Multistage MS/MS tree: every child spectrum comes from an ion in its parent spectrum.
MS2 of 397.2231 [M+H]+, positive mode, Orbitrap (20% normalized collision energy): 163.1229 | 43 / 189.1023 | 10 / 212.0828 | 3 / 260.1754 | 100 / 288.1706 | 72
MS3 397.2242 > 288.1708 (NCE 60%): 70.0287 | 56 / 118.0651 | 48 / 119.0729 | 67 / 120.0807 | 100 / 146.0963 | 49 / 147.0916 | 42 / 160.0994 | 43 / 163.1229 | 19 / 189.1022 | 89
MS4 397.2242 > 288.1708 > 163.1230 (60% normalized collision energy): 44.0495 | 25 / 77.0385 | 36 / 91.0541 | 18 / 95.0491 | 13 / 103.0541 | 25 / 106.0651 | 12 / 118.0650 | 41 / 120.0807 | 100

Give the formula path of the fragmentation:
C22H29N4O3+ -(C6H7NO)-> C16H22N3O2+ -(C6H7NO2)-> C10H15N2+
Formula	C22H28N4O3
Smiles	C1CN(C(=O)NC(C(=O)Nc2ccc(O)cc2)C(C)C)CCN1c1ccccc1
